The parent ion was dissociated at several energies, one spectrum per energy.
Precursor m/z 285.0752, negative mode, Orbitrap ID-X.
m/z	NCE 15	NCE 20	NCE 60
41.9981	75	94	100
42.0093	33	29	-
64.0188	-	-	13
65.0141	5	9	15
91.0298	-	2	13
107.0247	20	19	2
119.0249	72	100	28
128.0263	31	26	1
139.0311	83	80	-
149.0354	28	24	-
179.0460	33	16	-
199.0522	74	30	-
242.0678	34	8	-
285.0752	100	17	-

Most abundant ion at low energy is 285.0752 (C9H10FN6O4-); at high energy it is 41.9981 (CNO-).
- Note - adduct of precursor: [M-H]-
- Write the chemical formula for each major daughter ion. 199.0522 C8H8FN2O3-, 139.0311 C6H4FN2O-, 128.0263 C4H3FN3O-, 107.0247 C5H3N2O-, 65.0141 C3HN2-, 42.0093 N3-, 41.9981 CNO-
- Best-fit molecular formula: C9H11FN6O4
- Proposed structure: [N-]=[N+]=NC1C(CO)OC(n2cc(F)c(N)nc2=O)C1O
